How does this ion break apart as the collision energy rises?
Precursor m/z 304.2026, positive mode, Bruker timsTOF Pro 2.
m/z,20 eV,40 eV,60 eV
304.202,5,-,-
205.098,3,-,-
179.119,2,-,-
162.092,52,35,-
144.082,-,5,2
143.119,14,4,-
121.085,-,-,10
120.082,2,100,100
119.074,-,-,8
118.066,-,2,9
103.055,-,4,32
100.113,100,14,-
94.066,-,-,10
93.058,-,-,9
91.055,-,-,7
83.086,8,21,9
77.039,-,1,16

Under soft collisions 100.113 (C6H14N+) leads; under hard collisions 120.082 (C8H10N+) leads.
How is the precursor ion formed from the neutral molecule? [M+H]+. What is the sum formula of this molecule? C17H25N3O2. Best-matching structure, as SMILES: c1(C(C)NC(=O)NC2CCCCC2)cccc(NC(C)=O)c1. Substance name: N-(3-{1-[(cyclohexylcarbamoyl)amino]ethyl}phenyl)acetamide.
